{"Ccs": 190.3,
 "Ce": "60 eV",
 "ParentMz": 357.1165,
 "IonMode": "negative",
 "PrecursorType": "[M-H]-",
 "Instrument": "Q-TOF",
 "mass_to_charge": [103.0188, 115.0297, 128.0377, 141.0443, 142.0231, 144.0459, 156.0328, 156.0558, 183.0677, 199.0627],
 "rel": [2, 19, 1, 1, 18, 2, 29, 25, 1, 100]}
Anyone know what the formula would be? C18H16F2N4O2
What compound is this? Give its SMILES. COc1ccc(C(F)(F)C(=O)Nc2cccc(-c3n[nH]c(C)n3)c2)cc1
